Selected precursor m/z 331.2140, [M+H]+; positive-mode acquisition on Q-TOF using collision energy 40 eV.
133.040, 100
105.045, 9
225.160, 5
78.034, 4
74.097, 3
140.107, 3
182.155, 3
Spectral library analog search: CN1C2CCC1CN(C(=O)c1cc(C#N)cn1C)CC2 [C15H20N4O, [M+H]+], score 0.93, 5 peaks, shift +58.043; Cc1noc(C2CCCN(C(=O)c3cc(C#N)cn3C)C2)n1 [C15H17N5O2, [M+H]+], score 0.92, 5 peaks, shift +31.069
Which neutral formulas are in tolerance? C18H26N4O2 (+3.5 ppm), C18H34OS2 (+4.9 ppm), C11H23FN10O (+8.1 ppm); 19 CHNOPSFCl formulas within 10 ppm
So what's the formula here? C18H26N4O2
Give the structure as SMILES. CC(C)N(C)C(=O)CC1CCN(C(=O)c2cc(C#N)cn2C)CC1
